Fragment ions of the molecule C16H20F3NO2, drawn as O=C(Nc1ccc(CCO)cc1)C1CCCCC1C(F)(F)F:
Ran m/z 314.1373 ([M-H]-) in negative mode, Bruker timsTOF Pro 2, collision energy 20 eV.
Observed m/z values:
strong (>30%): 254.118 [C16H16NO2-] 274.124 [C16H17FNO2-] 314.137 [C16H19F3NO2-]
medium (5-30%): 294.130 [C16H18F2NO2-] 236.109 [C13H15FNO2-] 224.108
weak (<5%): 256.113 [C16H15FNO-] 244.117
